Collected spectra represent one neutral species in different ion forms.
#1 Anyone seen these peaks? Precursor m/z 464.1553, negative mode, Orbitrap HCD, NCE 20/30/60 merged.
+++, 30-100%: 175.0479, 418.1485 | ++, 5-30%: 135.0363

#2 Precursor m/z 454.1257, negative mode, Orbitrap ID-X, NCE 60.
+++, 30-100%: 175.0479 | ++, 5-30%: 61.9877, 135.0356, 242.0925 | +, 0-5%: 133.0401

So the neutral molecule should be 419.1571 from 464.1553 as [M+HCOO]-, 419.1563 from 454.1257 as [M+Cl]-.
Deduce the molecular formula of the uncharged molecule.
C20H20F3N5O2
Which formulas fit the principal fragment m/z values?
from the [M+Cl]- precursor, 133.0401 C7H5N2O-
What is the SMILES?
CN(c1ncccc1C(F)(F)F)C1CCCN(C(=O)c2cc(-c3ccco3)[nH]n2)C1
